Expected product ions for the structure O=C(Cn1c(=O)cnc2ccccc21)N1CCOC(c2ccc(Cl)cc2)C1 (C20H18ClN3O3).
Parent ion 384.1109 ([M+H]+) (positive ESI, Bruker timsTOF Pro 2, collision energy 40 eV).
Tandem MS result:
high, above 30% of base peak: 131.0615 187.0513 159.0562 | mid, 5-30%: 133.0769 198.0692 | low, below 5%: 210.0680 134.0849 147.0556 104.0511 145.0910 139.0333 161.0707
CCS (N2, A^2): 276.7
